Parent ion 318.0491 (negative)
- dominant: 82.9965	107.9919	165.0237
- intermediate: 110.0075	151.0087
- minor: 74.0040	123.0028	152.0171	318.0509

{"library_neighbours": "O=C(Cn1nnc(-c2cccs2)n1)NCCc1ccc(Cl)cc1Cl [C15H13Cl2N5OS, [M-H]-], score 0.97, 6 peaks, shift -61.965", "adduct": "[M-H]-", "neutral_mass": "319.0562", "candidate_formulas": "C13H13N5OS2 (+0.7 ppm), C11H20Cl2FNO2S (-3.8 ppm), C15H14ClN3OS (+5.5 ppm); 72 CHNOPSFCl formulas within 10 ppm", "formula": "C13H13N5OS2", "fragments": "165.0237 C6H5N4S-, 107.9919 C5H2NS-, 82.9965 C4H3S-", "rdbe": "10", "smiles": "c1(-c2cccs2)nnn(CC(=O)NC(C)c2cccs2)n1", "instrument": "Bruker timsTOF Pro 2", "collision_energy": "20 eV", "ccs": "175.7"}
